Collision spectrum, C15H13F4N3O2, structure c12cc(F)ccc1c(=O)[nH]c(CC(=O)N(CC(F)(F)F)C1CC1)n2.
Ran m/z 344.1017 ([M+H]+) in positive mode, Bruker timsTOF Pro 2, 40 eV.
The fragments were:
```
- 140.069[6]
- 147.036[70]
- 148.020[15]
- 150.036[15]
- 162.036[3]
- 177.047[100]
- 205.041[18]
```
